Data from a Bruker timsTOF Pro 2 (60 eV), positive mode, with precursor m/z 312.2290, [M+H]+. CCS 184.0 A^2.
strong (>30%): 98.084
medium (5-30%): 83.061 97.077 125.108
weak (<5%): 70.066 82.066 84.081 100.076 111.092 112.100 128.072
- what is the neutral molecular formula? C16H29N3O3
- Translate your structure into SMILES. CC1CCCC(NC(=O)CN2CCN(C(C)C(=O)O)CC2)C1
